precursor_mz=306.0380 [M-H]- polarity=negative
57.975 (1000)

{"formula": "C13H13N3O2S2", "smiles": "O=c1[nH]c2ccccc2c(=O)n1CCSC1=NCCS1", "instrument": "Orbitrap ID-X", "collision_energy": "60% (normalized)"}
